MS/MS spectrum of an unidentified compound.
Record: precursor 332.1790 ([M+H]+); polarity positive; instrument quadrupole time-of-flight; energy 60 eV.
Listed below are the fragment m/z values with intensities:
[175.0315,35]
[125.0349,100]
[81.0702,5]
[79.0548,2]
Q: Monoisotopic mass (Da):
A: 331.1707
Q: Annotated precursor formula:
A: C15H24F2N3O3+
Q: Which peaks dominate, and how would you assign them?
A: 175.0315 C6H5F2N2O2+; 125.0349 C5H5N2O2+; 81.0702 C6H9+
Q: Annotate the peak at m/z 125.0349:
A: C5H5N2O2+
Q: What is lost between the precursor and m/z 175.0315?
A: C9H19NO
Q: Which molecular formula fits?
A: C15H23F2N3O3
Q: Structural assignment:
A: Cn1nc(C(=O)NC(C)(CO)C2CCCCC2)cc1OC(F)F
